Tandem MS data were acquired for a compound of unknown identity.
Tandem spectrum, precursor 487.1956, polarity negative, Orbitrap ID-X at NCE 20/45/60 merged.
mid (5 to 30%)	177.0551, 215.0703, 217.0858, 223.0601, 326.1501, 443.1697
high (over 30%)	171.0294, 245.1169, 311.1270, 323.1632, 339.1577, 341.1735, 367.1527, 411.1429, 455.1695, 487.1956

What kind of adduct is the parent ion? [M-H]-
Exact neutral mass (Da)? 488.2046
Give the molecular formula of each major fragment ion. 455.1695 C25H27O8-, 411.1429 C23H23O7-, 367.1527 C22H23O5-, 341.1735 C21H25O4-, 339.1577 C21H23O4-, 323.1632 C21H23O3-, 311.1270 C19H19O4-, 245.1169 C15H17O3-
Identify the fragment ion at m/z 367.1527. C22H23O5-
What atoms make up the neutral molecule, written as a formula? C26H32O9
Which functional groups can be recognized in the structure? ester, lactone, ketone, alcohol, methoxy
Assigned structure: C=C1CC2C3(C)C(=C(O)C(=O)C2(C)C2(C(=O)OC)C(=O)C(C)OC(=O)C12C)C(C)(C)C(=O)CC3O
